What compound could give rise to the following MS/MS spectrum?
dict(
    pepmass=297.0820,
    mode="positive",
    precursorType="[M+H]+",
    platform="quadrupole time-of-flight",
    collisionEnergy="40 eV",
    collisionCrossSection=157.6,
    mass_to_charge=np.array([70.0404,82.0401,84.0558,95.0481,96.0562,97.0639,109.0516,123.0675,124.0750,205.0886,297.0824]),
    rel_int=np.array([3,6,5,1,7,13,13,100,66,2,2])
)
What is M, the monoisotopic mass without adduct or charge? 296.0743. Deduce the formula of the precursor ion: C12H14FN4O2S+. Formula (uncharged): C12H13FN4O2S. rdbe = 8. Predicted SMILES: c1cc(C)cc(S(=O)(=O)N2CCCn3ncnc32)c1F. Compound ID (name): 4-(2-fluoro-5-methylbenzenesulfonyl)-4H,5H,6H,7H-[1,2,4]triazolo[1,5-a]pyrimidine.
